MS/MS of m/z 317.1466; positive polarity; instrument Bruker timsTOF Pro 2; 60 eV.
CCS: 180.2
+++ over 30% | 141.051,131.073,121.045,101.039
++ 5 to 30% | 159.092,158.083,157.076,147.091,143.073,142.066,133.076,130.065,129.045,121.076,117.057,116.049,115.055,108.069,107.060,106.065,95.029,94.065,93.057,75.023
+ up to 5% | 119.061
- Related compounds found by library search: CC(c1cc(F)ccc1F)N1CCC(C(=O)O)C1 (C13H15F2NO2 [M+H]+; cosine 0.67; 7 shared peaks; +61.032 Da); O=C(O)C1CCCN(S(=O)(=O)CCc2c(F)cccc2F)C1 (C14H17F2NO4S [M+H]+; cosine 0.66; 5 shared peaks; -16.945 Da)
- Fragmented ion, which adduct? [M+H]+
- Formula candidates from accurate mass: C18H18F2N2O (+1.9 ppm), C8H19F3N8S (-3.9 ppm), C11H24O10 (+7.5 ppm); 41 CHNOPSFCl formulas within 10 ppm
- Determine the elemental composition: C18H18F2N2O
- Rings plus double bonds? 10
- Name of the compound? 7-{[1-(2,4-difluorophenyl)ethyl]amino}-2,3,4,5-tetrahydro-1H-1-benzazepin-2-one
- Structure, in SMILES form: CC(Nc1ccc2c(c1)CCCC(=O)N2)c1ccc(F)cc1F
